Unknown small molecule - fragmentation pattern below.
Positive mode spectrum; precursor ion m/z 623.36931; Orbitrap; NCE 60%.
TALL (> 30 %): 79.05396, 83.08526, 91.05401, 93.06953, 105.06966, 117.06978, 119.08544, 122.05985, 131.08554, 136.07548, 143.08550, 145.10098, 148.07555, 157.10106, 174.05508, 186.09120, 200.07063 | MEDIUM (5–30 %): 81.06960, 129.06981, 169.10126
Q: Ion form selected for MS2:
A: [M+H]+
Q: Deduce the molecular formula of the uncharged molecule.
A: C36H50N2O7
Q: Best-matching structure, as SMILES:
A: COC1C=CC=CC=CCC(OC(=O)C(C)NC(=O)C2CCCCC2)C(C)C(O)C(C)=CCCc2cc(O)cc(c2)NC(=O)C1
Q: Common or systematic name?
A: Trienomycin A
